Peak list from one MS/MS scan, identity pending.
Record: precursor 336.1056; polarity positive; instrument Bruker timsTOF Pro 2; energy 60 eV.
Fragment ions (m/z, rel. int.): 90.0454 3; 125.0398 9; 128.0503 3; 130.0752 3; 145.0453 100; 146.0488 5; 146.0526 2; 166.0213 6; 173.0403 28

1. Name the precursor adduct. [M+H]+
2. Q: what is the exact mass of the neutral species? 335.0991
3. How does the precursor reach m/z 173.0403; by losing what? C6H13NO2S
4. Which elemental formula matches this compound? C17H18FNO3S
5. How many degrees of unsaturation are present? 9
6. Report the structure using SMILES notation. CS(=O)(=O)C1CCCN(C(=O)c2ccc(F)c3ccccc23)C1
